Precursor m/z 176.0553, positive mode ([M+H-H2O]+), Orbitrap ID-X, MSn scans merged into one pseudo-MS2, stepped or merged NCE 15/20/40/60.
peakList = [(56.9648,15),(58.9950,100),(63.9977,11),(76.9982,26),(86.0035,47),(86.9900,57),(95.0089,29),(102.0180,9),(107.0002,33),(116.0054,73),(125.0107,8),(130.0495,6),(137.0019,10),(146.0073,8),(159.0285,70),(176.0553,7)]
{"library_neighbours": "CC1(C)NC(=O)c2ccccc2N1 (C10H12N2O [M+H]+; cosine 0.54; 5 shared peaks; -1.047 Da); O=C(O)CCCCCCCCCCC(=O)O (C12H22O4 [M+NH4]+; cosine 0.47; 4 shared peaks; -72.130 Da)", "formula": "C5H12BNO4S", "precursor_ion": "C5H11BNO3S+", "class": "Amino acids, peptides, and analogues", "groups": "carboxylic acid, primary amine, thioether", "smiles": "NC(CSCCB(O)O)C(=O)O", "name": "S-(2-boronoethyl)-L-cysteine"}
